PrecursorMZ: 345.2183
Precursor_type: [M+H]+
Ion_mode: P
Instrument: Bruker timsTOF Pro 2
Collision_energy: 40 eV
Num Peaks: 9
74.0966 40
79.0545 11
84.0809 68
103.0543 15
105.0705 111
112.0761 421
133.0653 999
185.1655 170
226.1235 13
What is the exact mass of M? 344.2100. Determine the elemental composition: C20H28N2O3. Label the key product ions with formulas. 185.1655 C10H21N2O+; 133.0653 C9H9O+; 112.0761 C6H10NO+; 105.0705 C8H9+; 84.0809 C5H10N+; 74.0966 C4H12N+. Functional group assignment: amide; phenol; benzene ring; piperidine. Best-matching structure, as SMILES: CC(C)N(C)C(=O)C1CCN(C(=O)C2CCc3cccc(O)c32)CC1. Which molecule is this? 1-(7-hydroxy-2,3-dihydro-1H-indene-1-carbonyl)-N-methyl-N-(propan-2-yl)piperidine-4-carboxamide.
